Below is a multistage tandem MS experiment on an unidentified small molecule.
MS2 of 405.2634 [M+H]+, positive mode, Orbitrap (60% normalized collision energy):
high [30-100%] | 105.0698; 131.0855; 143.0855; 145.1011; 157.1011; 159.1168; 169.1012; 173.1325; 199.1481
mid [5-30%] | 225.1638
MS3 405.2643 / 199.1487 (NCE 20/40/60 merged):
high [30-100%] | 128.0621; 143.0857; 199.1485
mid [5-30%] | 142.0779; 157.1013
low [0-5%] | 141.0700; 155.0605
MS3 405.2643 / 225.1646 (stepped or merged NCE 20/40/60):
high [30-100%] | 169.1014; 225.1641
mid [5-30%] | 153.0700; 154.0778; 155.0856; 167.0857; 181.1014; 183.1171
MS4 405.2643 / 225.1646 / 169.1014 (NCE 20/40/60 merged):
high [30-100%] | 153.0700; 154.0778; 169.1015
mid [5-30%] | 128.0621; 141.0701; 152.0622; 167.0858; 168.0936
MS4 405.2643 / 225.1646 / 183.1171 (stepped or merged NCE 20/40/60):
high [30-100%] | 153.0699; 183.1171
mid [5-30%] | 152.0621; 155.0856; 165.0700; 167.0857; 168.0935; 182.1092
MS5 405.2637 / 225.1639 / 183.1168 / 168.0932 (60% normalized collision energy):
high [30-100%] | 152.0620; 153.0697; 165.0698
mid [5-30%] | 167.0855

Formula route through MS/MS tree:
C24H37O5+, minus C9H18O5 gives C15H19+
C24H37O5+, minus C7H16O5 gives C17H21+, minus C4H8 gives C13H13+
C24H37O5+, minus C7H16O5 gives C17H21+, minus C3H6 gives C14H15+, minus CH3 gives C13H12+
1. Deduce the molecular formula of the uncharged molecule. C24H36O5
2. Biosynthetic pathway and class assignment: Polyketides > Cyclic polyketides > Monacolins and Monacolin derivatives
3. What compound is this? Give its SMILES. CCC(C)C(=O)OC1CC(C)C=C2C=CC(C)C(CCC3CC(O)CC(=O)O3)C21
4. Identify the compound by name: lovastatin
5. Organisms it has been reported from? Aspergillus terreus, Monascus ruber and 3 more
